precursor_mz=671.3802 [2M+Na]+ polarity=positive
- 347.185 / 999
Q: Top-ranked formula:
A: C19H24N4O
Q: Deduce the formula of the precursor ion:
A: C38H48N8NaO2+
Q: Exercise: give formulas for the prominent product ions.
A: 347.185 C19H24N4NaO+
Q: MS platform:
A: Bruker timsTOF Pro 2
Q: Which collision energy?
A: 20 eV
Q: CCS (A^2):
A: 258.5
